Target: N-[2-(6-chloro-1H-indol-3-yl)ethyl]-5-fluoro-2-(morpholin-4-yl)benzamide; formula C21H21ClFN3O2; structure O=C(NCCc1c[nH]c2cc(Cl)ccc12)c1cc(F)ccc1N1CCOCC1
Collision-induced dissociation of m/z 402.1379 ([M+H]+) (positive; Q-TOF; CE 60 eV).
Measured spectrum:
178.0667 86
164.0509 39
162.0715 82
161.0637 34
150.0717 71
150.0354 21
146.0411 19
143.0733 43
136.0557 44
135.0483 100
134.0426 19
133.0452 33
123.0244 55
115.0547 39
109.0452 41
95.0298 33
